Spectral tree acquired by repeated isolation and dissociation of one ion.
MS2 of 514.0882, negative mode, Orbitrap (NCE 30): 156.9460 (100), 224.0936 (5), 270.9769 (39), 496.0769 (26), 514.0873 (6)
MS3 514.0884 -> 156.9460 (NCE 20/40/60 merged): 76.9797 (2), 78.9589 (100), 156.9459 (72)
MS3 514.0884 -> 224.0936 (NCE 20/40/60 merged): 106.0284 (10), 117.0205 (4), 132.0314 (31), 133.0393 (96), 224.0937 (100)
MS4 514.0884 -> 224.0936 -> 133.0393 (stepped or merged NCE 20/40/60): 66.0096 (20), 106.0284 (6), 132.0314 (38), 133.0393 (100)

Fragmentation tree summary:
C18H22N5O9P2- -(C17H19N5O4)-> CH3O5P2-
C18H22N5O9P2- -(C6H12O9P2)-> C12H10N5- -(C7H7)-> C5H3N5-
Adduct: [M-H]-. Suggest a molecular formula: C18H23N5O9P2. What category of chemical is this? Purine nucleotides / Purine ribonucleotides. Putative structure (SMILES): O=P(O)(O)CP(=O)(O)OCC1OC(n2cnc3c(NCc4ccccc4)ncnc32)C(O)C1O.
